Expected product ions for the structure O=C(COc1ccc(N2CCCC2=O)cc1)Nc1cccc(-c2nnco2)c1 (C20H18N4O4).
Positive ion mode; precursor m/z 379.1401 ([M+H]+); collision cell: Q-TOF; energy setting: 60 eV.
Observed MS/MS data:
69.034 14 C4H5O+
104.050 11 C7H6N+
105.070 7
106.065 7 C7H8N+
122.060 100 C7H8NO+
132.045 11 C8H6NO+
148.076 8 C9H10NO+
160.039 13 C9H6NO2+
160.076 22 C10H10NO+
162.091 9 C10H12NO+
176.071 12 C10H10NO2+
202.061 11 C10H8N3O2+
CCS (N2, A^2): 182.0
